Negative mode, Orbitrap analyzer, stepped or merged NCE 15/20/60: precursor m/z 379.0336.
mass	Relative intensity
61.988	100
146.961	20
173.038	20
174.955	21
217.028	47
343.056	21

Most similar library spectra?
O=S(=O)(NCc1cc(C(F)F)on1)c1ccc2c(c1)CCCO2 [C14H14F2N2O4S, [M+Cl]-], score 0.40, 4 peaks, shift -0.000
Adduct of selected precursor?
[M+Cl]-
Monoisotopic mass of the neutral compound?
344.0642
Give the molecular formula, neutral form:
C14H14F2N2O4S
Identify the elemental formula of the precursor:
C14H14ClF2N2O4S-
Which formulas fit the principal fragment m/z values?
343.056 C14H13F2N2O4S-
Functional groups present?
ester; sulfonamide; benzene ring; aryl fluoride
Translate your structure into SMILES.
c1(F)cc(F)cc(COC(=O)C2=CN(CC)S(=O)(=O)N=C2C)c1
Q: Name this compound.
3,5-DIFLUOROBENZYL 2-ETHYL-5-METHYL-2H-1,2,6-THIADIAZINE-4-CARBOXYLATE 1,1-DIOXIDE
